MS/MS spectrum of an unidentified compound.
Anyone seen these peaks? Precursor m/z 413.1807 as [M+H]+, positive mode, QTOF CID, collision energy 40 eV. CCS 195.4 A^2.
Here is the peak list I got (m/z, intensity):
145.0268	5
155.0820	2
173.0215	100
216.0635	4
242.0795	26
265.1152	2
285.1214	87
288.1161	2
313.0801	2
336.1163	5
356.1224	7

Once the [M+H]+ adduct is accounted for, M = 413.1807 - 1.0073 = 412.1734 Da.
Accurate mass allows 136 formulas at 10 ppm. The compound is C19H23F3N4O3 (+2.9 ppm, 9 rings plus double bonds).
Product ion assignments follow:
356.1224 C16H17F3N3O3+, loss of C3H7N
336.1163 C16H16F2N3O3+, loss of C3H8FN
285.1214 C14H16F3N2O+, loss of C5H8N2O2
242.0795 C12H11F3NO+, loss of C7H13N3O2
173.0215 C8H4F3O+, loss of C11H20N4O2
Fragmentation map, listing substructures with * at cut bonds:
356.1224 *C(=O)NC(=O)C(C)N1CCN(C(=O)c2ccccc2C(F)(F)F)CC1
285.1214 *C(C)N1CCN(C(=O)c2ccccc2C(F)(F)F)CC1
242.0795 *CCN(CC*)C(=O)c1ccccc1C(F)(F)F
173.0215 *C(=O)c1ccccc1C(F)(F)F
Taken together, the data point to CC(C(=O)NC(=O)NC1CC1)N1CCN(C(=O)c2ccccc2C(F)(F)F)CC1 (C19H23F3N4O3).
